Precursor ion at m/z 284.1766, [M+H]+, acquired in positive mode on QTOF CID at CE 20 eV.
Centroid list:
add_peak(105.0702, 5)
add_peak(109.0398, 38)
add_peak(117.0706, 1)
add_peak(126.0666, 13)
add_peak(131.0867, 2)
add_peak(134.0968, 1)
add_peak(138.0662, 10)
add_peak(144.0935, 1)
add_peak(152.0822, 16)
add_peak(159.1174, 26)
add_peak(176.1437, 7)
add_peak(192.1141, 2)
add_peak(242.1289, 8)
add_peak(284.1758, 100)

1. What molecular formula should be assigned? C17H21N3O
2. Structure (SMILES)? Cc1cc(C(=O)N2CC(c3ccccc3C)CC2C)[nH]n1
